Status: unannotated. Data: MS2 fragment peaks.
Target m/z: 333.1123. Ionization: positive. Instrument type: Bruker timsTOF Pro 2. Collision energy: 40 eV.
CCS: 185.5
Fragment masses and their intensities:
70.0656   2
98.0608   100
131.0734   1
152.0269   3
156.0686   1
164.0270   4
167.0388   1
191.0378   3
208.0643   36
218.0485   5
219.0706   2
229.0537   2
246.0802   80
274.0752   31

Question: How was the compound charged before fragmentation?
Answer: [M+H]+
Question: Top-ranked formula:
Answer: C16H17ClN4O2
Question: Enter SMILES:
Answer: Cc1cc(NC(=O)C2CCC(=O)N2C)nn1-c1cccc(Cl)c1
